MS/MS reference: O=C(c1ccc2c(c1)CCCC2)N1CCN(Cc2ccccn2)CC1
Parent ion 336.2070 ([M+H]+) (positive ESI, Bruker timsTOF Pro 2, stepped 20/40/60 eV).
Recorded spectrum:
91.0546	28
115.0548	4
116.0624	9
129.0703	7
131.0861	20
159.0811	100
202.1228	3
336.2079	53
